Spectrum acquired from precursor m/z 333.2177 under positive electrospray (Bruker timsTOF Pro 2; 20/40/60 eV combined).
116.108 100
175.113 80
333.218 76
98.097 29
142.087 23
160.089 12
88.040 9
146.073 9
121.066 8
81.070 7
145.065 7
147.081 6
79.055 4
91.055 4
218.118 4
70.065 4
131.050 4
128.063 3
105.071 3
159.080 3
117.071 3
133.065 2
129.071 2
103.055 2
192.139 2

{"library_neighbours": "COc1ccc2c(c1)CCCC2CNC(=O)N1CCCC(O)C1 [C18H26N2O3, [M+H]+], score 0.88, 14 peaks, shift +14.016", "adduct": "[M+H]+", "formula": "C19H28N2O3", "fragments": "175.113 C12H15O+, 160.089 C11H12O+, 142.087 C7H12NO2+, 116.108 C6H14NO+, 98.097 C6H12N+", "diagnostic_ions": "91.055 = benzyl/tropylium", "rdbe": "7", "smiles": "COc1ccc2c(c1)CCCC2CNC(=O)N1CCCC(CO)C1", "name": "3-(hydroxymethyl)-N-[(6-methoxy-1,2,3,4-tetrahydronaphthalen-1-yl)methyl]piperidine-1-carboxamide"}
